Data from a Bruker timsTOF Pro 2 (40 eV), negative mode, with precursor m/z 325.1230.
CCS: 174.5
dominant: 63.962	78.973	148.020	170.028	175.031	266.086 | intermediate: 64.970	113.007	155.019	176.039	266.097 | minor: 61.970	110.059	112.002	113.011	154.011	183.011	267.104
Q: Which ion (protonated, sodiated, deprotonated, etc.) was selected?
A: [M-H]-
Q: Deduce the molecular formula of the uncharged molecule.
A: C15H22N2O4S
Q: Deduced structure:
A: NC(=O)CC(NS(=O)(=O)Cc1ccccc1)C1CCOCC1
